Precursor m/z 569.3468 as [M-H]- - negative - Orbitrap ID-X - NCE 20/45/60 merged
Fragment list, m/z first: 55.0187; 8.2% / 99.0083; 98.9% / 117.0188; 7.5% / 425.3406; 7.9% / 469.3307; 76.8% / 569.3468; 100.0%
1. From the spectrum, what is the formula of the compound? C34H50O7
2. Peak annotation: 469.3307 C30H45O4-; 425.3406 C29H45O2-; 117.0188 C4H5O4-; 99.0083 C4H3O3-; 55.0187 C3H3O-
3. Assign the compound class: Lipids and lipid-like molecules > Prenol lipids > Triterpenoids
4. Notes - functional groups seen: carboxylic acid; ester; ketone
5. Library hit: carbenoxolone
6. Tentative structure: CC1(C(=O)O)CCC2(C)CCC3(C)C(=CC(=O)C4C5(C)CCC(OC(=O)CCC(=O)O)C(C)(C)C5CCC43C)C2C1
